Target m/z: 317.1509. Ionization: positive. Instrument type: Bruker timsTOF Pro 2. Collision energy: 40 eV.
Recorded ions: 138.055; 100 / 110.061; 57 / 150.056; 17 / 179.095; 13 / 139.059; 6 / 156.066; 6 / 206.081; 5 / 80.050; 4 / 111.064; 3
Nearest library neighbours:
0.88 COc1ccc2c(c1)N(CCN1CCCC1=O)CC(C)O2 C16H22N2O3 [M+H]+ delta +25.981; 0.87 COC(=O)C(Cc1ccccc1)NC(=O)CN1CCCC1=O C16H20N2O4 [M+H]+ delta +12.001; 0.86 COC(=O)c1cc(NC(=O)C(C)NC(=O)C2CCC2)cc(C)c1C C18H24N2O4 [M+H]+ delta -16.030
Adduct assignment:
[M+H]+
Neutral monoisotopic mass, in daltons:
316.1423
MolecularFormula:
C17H20N2O4
Which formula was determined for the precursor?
C17H21N2O4+
Product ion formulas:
206.081 C11H12NO3+; 179.095 C10H13NO2+; 150.056 C8H8NO2+; 138.055 C7H8NO2+; 110.061 C6H8NO+; 80.050 C5H6N+
Note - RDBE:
9
Structure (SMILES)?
CCCc1nc(C(=O)N2CC(C)Oc3ccc(OC)cc32)co1
State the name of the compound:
6-methoxy-2-methyl-4-(2-propyl-1,3-oxazole-4-carbonyl)-3,4-dihydro-2H-1,4-benzoxazine
